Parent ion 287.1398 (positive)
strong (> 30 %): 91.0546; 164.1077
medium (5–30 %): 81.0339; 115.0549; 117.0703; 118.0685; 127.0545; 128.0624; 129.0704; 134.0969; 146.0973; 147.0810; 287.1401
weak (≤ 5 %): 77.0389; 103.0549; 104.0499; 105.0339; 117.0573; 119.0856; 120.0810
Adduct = [M+H]+
Neutral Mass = 286.1317
Formula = C16H18N2O3
Smiles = O=C(NCc1ccco1)NC1CCOC1c1ccccc1
Instrument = Bruker timsTOF Pro 2
Collision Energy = 20/40/60 eV combined
Ccs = 165.9
